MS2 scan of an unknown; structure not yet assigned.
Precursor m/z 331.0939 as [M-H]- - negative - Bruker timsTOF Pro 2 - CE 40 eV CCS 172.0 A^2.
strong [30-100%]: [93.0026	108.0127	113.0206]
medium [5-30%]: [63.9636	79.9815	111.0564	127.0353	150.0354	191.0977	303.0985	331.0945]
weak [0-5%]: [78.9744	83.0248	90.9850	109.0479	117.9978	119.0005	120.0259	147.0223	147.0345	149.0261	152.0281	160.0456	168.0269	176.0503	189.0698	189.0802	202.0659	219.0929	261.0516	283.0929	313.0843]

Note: [M-H]- assumed; M = 331.0939 + 1.0073 = 332.1012 Da.
Of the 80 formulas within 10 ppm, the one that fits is C14H18F2N2O3S (+1.7 ppm, RDBE 6).
Main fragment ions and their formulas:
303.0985 C13H17F2N2O2S-, loss of carbon monoxide (CO)
113.0206 C6H3F2-, loss of C8H14N2O3S
108.0127 C2H6NO2S-, loss of C12H11F2NO
93.0026 C2H5O2S-, loss of C12H12F2N2O
79.9815 H2NO2S-, loss of C14H15F2NO
Rough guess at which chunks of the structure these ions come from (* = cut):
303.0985 *C(CCCN(*)Cc1ccc(F)cc1F)NS(=O)(=O)CC
113.0206 *c1ccc(F)cc1F
108.0127 *NS(=O)(=O)CC
93.0026 *S(=O)(=O)CC
All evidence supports C14H18F2N2O3S with the connectivity c1(F)ccc(CN2CCCC(NS(=O)(=O)CC)C2=O)c(F)c1.
